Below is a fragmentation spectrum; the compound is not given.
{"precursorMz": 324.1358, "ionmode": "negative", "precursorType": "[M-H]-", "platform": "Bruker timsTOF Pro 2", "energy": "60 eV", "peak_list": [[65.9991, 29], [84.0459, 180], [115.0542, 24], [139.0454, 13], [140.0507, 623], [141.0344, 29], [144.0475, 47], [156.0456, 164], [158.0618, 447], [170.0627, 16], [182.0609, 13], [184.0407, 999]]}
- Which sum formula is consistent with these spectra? C18H19N3O3
- Suggested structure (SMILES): O=C(Cc1cc2ccccc2c(=O)[nH]1)N1CC(N2CCCC2=O)C1
